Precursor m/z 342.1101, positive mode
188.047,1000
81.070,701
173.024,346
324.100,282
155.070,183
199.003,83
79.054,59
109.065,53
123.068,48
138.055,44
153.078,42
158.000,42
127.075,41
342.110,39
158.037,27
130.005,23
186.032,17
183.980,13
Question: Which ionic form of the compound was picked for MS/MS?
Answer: [M+H]+
Question: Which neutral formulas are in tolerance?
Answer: C15H20NO6P (0.0 ppm), C16H20ClNO5 (-0.5 ppm), C14H16FN3O6 (+1.5 ppm), C17H21ClFNOS (+3.5 ppm), C16H16N5O2P (-3.9 ppm); 39 CHNOPSFCl formulas within 5 ppm
Question: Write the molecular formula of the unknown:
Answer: C16H20ClNO5
Question: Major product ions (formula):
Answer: 324.100 C16H19ClNO4+; 188.047 C8H11ClNO2+; 173.024 C10H5O3+; 155.070 C8H11O3+; 123.068 C7H9NO+; 109.065 C7H9O+; 81.070 C6H9+; 79.054 C6H7+
Question: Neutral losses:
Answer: H2O (water) to 324.100
Question: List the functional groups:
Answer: carboxylic acid, amide, methoxy, benzene ring, aryl chloride
Question: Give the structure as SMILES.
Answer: COc1cc(NC(=O)C2CCCCC2C(=O)O)c(OC)cc1Cl
Question: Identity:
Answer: 2-[(4-chloro-2,5-dimethoxyphenyl)carbamoyl]cyclohexanecarboxylic acid
Question: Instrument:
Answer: Orbitrap ID-X
Question: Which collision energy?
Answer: stepped or merged NCE 15/20/60
